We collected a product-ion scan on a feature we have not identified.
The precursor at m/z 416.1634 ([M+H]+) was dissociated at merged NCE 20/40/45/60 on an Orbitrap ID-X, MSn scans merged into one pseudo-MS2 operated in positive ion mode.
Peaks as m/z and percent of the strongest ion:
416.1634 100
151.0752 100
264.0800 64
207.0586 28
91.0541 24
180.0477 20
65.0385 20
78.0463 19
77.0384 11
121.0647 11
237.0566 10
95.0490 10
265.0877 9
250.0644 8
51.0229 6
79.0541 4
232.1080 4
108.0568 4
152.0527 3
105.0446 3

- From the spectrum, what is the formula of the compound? C21H25N3O4S
- Translate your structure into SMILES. CCCc1cnc2c(c1SCc1cc(OC)cc(OC)c1)c(=O)n(C)c(=O)n2C
